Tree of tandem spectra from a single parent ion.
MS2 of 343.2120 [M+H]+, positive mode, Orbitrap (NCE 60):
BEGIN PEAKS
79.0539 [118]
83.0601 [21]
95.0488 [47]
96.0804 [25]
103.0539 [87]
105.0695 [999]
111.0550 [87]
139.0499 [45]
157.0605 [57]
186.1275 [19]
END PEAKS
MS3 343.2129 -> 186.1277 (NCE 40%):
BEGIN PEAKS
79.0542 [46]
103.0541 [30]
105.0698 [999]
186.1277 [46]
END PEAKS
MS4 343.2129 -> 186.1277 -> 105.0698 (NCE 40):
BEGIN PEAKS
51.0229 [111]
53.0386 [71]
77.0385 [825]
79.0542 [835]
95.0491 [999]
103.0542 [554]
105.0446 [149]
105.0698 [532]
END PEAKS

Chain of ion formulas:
C19H27N4O2+ -(C6H11N3O2)-> C13H16N+ -(C5H7N)-> C8H9+
FORMULA	C19H26N4O2
SMILES	CN1N=C(C(=O)NCC2CCN(CCc3ccccc3)C2)CCC1=O
